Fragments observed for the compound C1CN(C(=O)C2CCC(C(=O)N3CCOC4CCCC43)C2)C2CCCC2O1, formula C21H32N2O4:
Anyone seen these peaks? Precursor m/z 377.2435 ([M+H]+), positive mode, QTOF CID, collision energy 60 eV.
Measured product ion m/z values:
low abundance (0-5%) at m/z 95.050 138.092 166.087.
less abundant (5-30%) at m/z 67.054 70.029 85.065 110.097 139.076 154.087 222.149 250.144.
abundant (30-100%) at m/z 128.107.
CCS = 196.1
